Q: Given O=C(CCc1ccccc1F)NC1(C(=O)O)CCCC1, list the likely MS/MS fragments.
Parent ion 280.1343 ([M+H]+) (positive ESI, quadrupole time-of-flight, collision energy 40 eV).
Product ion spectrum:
mz_values = np.array([67.0542,77.0389,84.0808,103.0544,109.0452,123.0608,130.0861])
intensity_values = np.array([4,5,100,26,13,55,8])
ann = ["C5H7+","C6H5+","C5H10N+","C8H7+","C7H6F+","C8H8F+","C6H12NO2+"]
